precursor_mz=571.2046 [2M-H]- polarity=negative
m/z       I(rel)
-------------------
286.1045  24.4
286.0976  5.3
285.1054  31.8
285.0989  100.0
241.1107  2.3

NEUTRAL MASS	286.1066
FORMULA	C14H14N4O3
FRAGMENTS	285.0989 C14H13N4O3-
SMILES	O=C(O)C1CCN(C(=O)c2cnn(-c3ccccc3)n2)C1
INSTRUMENT	Bruker timsTOF Pro 2
COLLISION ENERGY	20 eV
CCS	225.4
